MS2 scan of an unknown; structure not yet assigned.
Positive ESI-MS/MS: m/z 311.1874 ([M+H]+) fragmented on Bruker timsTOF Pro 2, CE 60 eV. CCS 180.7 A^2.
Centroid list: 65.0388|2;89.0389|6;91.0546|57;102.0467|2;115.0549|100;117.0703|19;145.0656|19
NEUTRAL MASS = 310.1794
PRECURSOR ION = C18H23N4O+
DIAGNOSTIC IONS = 91.0546 = benzyl/tropylium
FORMULA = C18H22N4O
SMILES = O=C(c1cccc(C2CC2)c1)N1CCC(Cn2cnnc2)CC1
NAME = 1-(3-cyclopropylbenzoyl)-4-[(4H-1,2,4-triazol-4-yl)methyl]piperidine
